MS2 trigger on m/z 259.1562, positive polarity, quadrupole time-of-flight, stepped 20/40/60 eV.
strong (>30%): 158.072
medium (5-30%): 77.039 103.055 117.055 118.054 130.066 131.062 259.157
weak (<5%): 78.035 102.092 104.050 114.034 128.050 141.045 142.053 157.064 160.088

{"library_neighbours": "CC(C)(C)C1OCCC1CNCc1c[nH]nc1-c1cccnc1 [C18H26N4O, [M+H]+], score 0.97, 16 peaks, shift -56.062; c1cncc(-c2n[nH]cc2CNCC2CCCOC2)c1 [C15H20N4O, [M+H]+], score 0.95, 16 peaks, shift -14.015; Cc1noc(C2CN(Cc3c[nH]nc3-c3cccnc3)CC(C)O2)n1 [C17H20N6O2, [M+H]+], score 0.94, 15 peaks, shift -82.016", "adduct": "[M+H]+", "formula": "C14H18N4O", "fragments": "158.072 C9H8N3+; 131.062 C8H7N2+; 118.054 C7H6N2+", "groups": "secondary amine, pyridine, pyrazole", "smiles": "c1cncc(-c2n[nH]cc2CNCC2CCOC2)c1", "name": "[(oxolan-3-yl)methyl]({[3-(pyridin-3-yl)-1H-pyrazol-4-yl]methyl})amine"}
